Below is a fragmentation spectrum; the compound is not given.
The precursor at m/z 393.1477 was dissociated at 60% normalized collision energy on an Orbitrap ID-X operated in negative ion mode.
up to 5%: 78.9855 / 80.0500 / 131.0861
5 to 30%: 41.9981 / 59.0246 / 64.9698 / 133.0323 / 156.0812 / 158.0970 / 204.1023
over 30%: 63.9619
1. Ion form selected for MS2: [M-H]-
2. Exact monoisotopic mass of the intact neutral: 394.1562
3. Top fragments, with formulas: 204.1023 C12H14NO2-, 158.0970 C11H12N-, 156.0812 C11H10N-, 133.0323 C5H9O2S-, 64.9698 HO2S-, 63.9619 O2S-, 59.0246 CH3N2O-, 41.9981 CNO-
4. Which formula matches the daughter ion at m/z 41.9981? CNO-
5. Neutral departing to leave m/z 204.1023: C7H11NO3S
6. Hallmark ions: 41.9981 = cyanate
7. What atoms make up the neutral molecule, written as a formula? C19H26N2O5S
8. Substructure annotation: carboxylic acid; urea; benzene ring; piperidine
9. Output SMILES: O=C(O)c1ccccc1C1CCN(C(=O)NCC2CCCCS2(=O)=O)CC1
